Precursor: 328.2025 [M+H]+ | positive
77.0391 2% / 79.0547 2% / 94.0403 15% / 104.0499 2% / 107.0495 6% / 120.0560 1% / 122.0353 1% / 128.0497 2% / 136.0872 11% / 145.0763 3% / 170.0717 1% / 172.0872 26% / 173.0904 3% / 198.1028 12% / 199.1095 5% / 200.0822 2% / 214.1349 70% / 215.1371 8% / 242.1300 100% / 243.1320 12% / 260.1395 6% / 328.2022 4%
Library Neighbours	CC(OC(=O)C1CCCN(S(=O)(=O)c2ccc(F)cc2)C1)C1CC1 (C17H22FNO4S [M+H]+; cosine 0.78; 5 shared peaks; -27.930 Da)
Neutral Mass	327.1947
Candidate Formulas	C13H31Cl2N5 (-1.3 ppm), C19H25N3O2 (+1.7 ppm), C11H30ClN7S (-6.0 ppm), C17H24F3N3 (+9.1 ppm); 27 CHNOPSFCl formulas within 10 ppm
Formula	C19H25N3O2
Fragments	242.1300 C14H16N3O+; 214.1349 C13H16N3+; 172.0872 C10H10N3+
Smiles	CC(C)c1cc(NC(=O)C(OC2CCCC2)c2ccccc2)[nH]n1
Instrument	Bruker timsTOF Pro 2
Collision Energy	stepped 20/40/60 eV
Ccs	190.8
